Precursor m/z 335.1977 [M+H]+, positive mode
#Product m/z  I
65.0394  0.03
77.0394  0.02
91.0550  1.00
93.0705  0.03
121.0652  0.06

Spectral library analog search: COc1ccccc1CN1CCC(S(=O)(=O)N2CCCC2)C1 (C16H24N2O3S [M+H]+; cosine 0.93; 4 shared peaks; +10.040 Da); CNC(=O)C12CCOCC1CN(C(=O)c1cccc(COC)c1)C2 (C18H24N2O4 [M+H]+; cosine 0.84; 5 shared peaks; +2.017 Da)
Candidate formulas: C16H31O5P (-1.5 ppm), C18H26N2O4 (+3.5 ppm), C16H23FN6O (-3.9 ppm); 29 CHNOPSFCl formulas within 10 ppm
Identify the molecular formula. C18H26N2O4
Annotated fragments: 121.0652 C8H9O+, 93.0705 C7H9+, 91.0550 C7H7+
Can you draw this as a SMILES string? COc1ccccc1CN(CC1CCCO1)C(=O)C1CNCCO1
Instrument: Bruker timsTOF Pro 2
CE: 60 eV
CCS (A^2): 181.1
